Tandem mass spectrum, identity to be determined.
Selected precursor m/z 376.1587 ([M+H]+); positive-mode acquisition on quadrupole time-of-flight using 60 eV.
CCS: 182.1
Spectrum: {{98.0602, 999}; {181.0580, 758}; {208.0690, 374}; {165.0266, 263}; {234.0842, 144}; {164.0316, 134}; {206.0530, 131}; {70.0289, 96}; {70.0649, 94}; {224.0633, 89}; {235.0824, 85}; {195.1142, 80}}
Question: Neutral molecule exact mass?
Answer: 375.1507
Question: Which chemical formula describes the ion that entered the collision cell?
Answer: C18H20F2N5O2+
Question: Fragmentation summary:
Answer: 234.0842 C12H10F2N3+, 208.0690 C10H8F2N3+, 206.0530 C10H6F2N3+, 165.0266 C8H3F2N2+, 98.0602 C5H8NO+
Question: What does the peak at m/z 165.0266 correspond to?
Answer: C8H3F2N2+
Question: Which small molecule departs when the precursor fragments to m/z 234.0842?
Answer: C6H10N2O2
Question: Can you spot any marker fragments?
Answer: 70.0649 = pyrrolinium (proline/pyrrolidine immonium)
Question: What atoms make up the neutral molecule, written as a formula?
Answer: C18H19F2N5O2
Question: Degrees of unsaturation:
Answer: 11
Question: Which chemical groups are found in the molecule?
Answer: amide; aniline nitrogen; benzene ring; piperazine; pyrrolidine; pyrimidine; aryl fluoride
Question: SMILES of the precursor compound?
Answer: C(=O)(C(=O)N1CCN(c2ncnc3cc(F)c(F)cc23)CC1)N1CCCC1
